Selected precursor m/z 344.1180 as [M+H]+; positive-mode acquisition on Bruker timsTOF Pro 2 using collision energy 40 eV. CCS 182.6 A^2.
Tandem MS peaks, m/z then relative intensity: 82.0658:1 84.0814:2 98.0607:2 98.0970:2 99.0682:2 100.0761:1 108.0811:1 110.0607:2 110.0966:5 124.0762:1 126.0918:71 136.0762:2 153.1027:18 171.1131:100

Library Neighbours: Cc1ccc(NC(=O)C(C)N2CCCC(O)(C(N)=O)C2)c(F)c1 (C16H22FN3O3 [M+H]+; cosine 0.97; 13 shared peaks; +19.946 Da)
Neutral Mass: 343.1099
Formula: C15H19ClFN3O3
Fragments: 171.1131 C8H15N2O2+, 153.1027 C8H13N2O+, 126.0918 C7H12NO+, 110.0966 C7H12N+
Smiles: CC(C(=O)Nc1cc(Cl)ccc1F)N1CCCC(O)(C(N)=O)C1
Name: 1-{1-[(5-chloro-2-fluorophenyl)carbamoyl]ethyl}-3-hydroxypiperidine-3-carboxamide
